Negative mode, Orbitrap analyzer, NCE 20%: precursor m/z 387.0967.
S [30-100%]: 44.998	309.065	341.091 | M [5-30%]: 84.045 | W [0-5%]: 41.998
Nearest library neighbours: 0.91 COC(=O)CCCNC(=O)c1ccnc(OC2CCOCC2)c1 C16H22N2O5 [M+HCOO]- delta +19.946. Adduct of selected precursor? [M+HCOO]-. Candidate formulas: C15H19ClN2O5 (+0.7 ppm), C17H18F3O2P (-3.4 ppm), C13H23FO5S2 (+4.1 ppm); 45 CHNOPSFCl formulas within 5 ppm. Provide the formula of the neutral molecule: C15H19ClN2O5. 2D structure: COC(=O)CCCNC(=O)c1cnc(OC2CCOC2)c(Cl)c1.
